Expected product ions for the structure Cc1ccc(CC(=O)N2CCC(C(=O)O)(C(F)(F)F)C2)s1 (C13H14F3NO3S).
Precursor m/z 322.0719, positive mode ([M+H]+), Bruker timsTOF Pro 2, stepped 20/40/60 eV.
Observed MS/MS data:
77.0393 5, 111.0267 100, 118.0469 7, 138.0529 5, 146.0419 28, 166.0483 12, 184.0589 78, 322.0727 79
